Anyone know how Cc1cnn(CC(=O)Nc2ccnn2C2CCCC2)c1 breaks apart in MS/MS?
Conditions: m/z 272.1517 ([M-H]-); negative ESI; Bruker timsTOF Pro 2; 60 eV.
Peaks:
strong (>30%): 82.0398 108.0199
medium (5-30%): 81.0455 93.0449
weak (<5%): 67.0293 79.0289 81.0331 121.0421
CCS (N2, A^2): 180.5
